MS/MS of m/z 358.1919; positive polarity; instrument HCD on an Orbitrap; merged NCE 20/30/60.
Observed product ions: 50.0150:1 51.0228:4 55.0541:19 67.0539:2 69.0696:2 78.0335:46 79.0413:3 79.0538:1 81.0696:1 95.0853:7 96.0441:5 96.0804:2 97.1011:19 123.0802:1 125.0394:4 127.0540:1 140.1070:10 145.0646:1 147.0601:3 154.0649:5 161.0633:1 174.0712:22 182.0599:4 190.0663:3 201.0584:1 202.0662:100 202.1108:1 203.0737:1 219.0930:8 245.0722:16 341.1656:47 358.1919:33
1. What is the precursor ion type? [M+H]+
2. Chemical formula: C20H24FN3O2
3. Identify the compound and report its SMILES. CC1(N)CCCCC1C(=O)NCc1ccc(Oc2cccnc2)c(F)c1
